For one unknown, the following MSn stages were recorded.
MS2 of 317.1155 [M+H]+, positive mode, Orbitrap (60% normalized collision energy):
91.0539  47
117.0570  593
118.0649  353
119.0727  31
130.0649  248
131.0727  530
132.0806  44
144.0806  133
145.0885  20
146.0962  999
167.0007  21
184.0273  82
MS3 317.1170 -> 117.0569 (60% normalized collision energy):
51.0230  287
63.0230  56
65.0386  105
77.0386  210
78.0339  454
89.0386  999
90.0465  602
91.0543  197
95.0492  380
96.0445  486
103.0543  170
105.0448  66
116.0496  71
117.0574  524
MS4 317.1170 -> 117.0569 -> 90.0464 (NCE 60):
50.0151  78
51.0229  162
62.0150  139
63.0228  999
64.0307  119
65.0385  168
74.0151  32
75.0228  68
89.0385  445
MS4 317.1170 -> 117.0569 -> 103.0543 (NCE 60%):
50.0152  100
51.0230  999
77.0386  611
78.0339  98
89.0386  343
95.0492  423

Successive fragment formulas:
C16H18ClN4O+ -(C8H11ClN3O)-> C8H7N+ -(CHN)-> C7H6+
C16H18ClN4O+ -(C8H11ClN3O)-> C8H7N+ -(N)-> C8H7+
1. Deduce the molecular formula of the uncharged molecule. C16H17ClN4O
2. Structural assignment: NC(=O)c1cnc(N2CCC(c3ccccn3)CC2)c(Cl)c1
